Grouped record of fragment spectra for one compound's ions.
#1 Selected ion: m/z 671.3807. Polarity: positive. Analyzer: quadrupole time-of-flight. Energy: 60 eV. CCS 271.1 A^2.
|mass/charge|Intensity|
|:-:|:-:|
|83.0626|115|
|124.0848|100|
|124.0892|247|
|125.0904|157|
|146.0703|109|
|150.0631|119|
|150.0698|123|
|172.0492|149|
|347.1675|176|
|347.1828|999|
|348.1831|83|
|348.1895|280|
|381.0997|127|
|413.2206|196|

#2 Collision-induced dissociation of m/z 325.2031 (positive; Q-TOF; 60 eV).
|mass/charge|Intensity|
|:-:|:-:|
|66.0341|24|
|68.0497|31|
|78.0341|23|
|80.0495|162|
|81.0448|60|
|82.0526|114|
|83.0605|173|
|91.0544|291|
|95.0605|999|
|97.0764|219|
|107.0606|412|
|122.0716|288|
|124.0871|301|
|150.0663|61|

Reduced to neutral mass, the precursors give 324.1957 from 671.3807 as [2M+Na]+; 324.1958 from 325.2031 as [M+H]+.
- Deduce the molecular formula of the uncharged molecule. C19H24N4O
- Key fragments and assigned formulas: from the [M+H]+ precursor, 124.0871 C6H10N3+, 122.0716 C6H8N3+, 107.0606 C6H7N2+, 95.0605 C5H7N2+, 91.0544 C7H7+
- Report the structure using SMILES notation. Cc1nccc(CNC(=O)NC2CCC(c3ccccc3)CC2)n1
